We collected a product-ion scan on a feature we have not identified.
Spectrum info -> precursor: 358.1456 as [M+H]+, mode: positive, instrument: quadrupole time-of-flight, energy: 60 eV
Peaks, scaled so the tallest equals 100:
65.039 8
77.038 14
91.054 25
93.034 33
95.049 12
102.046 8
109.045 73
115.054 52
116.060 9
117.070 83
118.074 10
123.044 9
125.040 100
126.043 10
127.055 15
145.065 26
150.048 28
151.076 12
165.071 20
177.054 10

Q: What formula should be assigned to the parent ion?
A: C20H21FNO4+
Q: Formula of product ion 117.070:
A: C9H9+
Q: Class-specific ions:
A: 109.045 = fluorobenzyl; 91.054 = benzyl/tropylium; 77.038 = phenyl
Q: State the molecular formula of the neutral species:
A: C20H20FNO4
Q: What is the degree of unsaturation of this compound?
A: 11
Q: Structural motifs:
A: amide, benzene ring, aryl fluoride
Q: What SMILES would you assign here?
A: O=C(NC1CCCOc2c(F)cccc21)c1ccc2c(c1)OCCCO2
